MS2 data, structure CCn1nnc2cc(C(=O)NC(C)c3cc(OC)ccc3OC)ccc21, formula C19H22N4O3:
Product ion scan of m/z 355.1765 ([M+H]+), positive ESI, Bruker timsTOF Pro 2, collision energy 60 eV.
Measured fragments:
{"mz": [77.040, 79.056, 90.035, 91.056, 103.055, 105.071, 107.049, 118.030, 118.041, 120.058, 135.045, 135.082, 150.068, 163.063, 165.092],
 "abundance": [17.7, 18.2, 2.7, 9.2, 24.3, 32.7, 5.8, 13.2, 2.3, 6.3, 81.1, 5.9, 100.0, 5.8, 6.0],
 "ann": ["C6H5+", "C6H7+", "", "C7H7+", "C8H7+", "C8H9+", "C7H7O+", "", "C6H4N3+", "C6H6N3+", "C8H7O2+", "C9H11O+", "", "C7H7N4O+", "C10H13O2+"]}
CCS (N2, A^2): 267.0
